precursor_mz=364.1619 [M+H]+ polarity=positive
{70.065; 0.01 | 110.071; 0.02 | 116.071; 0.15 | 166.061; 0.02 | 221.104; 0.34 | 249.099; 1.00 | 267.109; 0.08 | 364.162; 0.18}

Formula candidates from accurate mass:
C16H21N5O5 (+1.0 ppm), C18H31Cl2NS (-2.2 ppm), C17H17N9O (-2.7 ppm), C12H28F2N3O3PS (-3.0 ppm), C14H26N3O6P (-3.6 ppm); 36 CHNOPSFCl formulas within 5 ppm
Which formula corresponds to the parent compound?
C16H21N5O5
Which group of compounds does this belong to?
Organic Polymers / Polypeptides
SMILES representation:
O=C1CCC(C(=O)NC(Cc2cnc[nH]2)C(=O)N2CCCC2C(=O)O)N1
Which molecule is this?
Pglu-his-pro
Which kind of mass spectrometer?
Orbitrap ID-X
Energy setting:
NCE 20%
